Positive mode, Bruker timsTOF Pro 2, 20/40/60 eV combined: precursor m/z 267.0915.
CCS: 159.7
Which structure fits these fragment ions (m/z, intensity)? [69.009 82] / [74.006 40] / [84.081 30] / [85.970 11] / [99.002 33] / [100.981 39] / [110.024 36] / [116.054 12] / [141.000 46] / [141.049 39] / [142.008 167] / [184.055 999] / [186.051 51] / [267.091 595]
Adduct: [M+H]+
Formula: C11H14N4O2S
Groups: amide
Smiles: Cc1cc(C(=O)Nc2nnc(CC(C)C)s2)no1
Name: 5-methyl-N-[5-(2-methylpropyl)-1,3,4-thiadiazol-2-yl]-1,2-oxazole-3-carboxamide
